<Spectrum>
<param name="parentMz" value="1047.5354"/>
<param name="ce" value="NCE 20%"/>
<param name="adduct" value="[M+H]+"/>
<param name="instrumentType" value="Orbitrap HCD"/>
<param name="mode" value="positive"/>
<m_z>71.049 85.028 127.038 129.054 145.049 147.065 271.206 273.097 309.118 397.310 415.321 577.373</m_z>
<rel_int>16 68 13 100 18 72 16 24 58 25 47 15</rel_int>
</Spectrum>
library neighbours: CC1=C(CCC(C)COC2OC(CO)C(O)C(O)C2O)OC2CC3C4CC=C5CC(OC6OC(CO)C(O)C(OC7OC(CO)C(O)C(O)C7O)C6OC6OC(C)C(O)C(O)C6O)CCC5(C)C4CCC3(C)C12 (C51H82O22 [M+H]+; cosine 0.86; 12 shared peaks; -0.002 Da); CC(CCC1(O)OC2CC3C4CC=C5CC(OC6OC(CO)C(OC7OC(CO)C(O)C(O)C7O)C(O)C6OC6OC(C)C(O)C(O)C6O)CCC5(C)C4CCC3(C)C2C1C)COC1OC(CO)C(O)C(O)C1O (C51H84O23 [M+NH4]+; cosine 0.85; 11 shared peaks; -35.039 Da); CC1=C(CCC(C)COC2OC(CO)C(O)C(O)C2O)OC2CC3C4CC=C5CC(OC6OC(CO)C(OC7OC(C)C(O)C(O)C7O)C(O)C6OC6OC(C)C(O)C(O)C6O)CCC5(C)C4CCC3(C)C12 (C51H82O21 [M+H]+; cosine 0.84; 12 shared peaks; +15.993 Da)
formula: C51H82O22
fragments: 415.321 C27H43O3+, 397.310 C27H41O2+, 309.118 C12H21O9+, 147.065 C6H11O4+, 145.049 C6H9O4+, 129.054 C6H9O3+, 85.028 C4H5O2+, 71.049 C4H7O+
class: Lipids and lipid-like molecules / Steroids and steroid derivatives
np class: Terpenoids; Steroids; Spirostane steroids
groups: alcohol; glycoside; steroid-type tetracycle
name: Zingiberen newsaponin
smiles: CC1CCC2(OC1)OC1CC3C4CC=C5CC(OC6OC(CO)C(OC7OC(CO)C(O)C(OC8OC(CO)C(O)C(O)C8O)C7O)C(O)C6OC6OC(C)C(O)C(O)C6O)CCC5(C)C4CCC3(C)C1C2C
main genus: Dioscorea
